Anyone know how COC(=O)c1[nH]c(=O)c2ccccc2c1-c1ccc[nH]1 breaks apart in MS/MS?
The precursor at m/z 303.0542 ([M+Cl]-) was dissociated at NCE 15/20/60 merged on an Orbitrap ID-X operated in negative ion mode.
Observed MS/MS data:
strong (>30%): 235.0502 [C14H7N2O2-] 267.0760 [C15H11N2O3-]
medium (5-30%): 207.0555 [C13H7N2O-]
weak (<5%): 234.0423 [C14H6N2O2-]
